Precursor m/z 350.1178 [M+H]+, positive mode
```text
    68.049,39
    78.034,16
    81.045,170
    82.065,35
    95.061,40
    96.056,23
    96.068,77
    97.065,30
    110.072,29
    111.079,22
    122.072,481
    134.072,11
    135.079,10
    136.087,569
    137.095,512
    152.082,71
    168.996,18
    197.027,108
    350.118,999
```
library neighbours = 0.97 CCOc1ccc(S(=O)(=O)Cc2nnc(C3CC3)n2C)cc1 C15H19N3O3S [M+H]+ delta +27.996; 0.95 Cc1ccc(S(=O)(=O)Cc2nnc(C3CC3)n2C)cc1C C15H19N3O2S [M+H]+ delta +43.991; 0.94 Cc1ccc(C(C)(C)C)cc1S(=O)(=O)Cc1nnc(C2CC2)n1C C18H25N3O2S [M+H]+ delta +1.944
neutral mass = 349.1096
formula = C16H19N3O4S
precursor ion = C16H20N3O4S+
smiles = Cn1c(CS(=O)(=O)c2ccc3c(c2)OCCCO3)nnc1C1CC1
instrument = Bruker timsTOF Pro 2
collision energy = stepped 20/40/60 eV
ccs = 184.3
